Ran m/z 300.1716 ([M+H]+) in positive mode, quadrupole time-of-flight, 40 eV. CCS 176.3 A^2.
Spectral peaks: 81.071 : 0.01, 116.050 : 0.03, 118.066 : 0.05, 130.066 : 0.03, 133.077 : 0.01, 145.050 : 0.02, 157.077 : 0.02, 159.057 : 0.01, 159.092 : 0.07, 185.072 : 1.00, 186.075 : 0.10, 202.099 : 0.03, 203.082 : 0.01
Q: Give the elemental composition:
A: C17H21N3O2
Q: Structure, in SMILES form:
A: Cc1c(C(=O)NC2(CO)CCCC2)cnn1-c1ccccc1
